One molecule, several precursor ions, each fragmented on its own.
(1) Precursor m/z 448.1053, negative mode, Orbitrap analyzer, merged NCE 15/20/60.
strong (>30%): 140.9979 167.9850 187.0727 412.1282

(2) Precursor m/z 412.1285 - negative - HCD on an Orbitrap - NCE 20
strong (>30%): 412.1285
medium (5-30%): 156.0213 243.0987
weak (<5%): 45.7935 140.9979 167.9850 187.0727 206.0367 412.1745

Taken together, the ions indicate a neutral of 413.1359 from 448.1053 as [M+Cl]-; 413.1358 from 412.1285 as [M-H]-.
{"formula": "C19H20ClN7O2", "fragments": "from the [M+Cl]- precursor, 412.1282 C19H19ClN7O2-", "smiles": "COc1ccc(Cl)cc1NC(=O)C1CCCN(c2cc(-n3cncn3)ncn2)C1"}
